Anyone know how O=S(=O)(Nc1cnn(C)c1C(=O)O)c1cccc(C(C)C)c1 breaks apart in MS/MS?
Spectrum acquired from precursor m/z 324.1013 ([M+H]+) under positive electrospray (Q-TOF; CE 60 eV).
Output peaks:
96.056 100 C4H6N3+
91.055 58 C7H7+
104.063 23 C8H8+
115.055 16
125.007 15 C6H5OS+
152.030 13
77.039 12 C6H5+
103.055 12 C8H7+
CCS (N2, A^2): 180.2
